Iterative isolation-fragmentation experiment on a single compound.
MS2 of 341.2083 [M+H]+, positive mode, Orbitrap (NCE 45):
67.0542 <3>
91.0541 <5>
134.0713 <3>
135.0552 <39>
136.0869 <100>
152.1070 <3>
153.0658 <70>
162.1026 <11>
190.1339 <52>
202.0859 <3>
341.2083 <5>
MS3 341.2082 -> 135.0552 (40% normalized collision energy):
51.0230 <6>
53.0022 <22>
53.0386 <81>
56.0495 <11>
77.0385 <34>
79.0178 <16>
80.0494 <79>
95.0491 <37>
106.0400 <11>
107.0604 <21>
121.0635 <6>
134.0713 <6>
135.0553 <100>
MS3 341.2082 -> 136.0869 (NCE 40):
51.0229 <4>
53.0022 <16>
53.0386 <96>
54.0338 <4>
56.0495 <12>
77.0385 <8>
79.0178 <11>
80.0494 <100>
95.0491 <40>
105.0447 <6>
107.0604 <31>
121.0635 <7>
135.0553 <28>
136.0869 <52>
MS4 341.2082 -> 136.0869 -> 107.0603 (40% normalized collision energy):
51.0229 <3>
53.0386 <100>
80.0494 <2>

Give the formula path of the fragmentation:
C18H25N6O+ -(C11H18N4)-> C7H7N2O+
C18H25N6O+ -(C11H15N3O)-> C7H10N3+ -(CH3N)-> C6H7N2+
{"formula": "C18H24N6O", "smiles": "CCc1cc(N2CCC(NC(=O)c3cc4n(n3)CCC4)CC2)ncn1"}
